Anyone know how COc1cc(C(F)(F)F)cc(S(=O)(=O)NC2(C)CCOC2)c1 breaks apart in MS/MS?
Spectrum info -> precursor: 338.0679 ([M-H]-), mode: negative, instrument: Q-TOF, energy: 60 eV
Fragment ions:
(147.0299, 25),(148.0140, 85),(160.0143, 1000),(174.0301, 40),(175.0349, 424),(176.0093, 35),(187.0367, 25),(188.0334, 38),(199.0247, 28),(200.0328, 37),(214.0491, 30),(238.9960, 48)
CCS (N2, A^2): 170.7
